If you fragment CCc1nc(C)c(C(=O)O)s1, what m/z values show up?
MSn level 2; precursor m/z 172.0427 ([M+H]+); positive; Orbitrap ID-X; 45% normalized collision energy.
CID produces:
> 30 %: 73.010; 113.029 [C5H7NS+]; 128.053 [C6H10NS+]; 157.019 [C6H7NO2S+]; 172.043 [C7H10NO2S+]. 5–30 %: 44.979; 70.995; 112.021 [C5H6NS+].
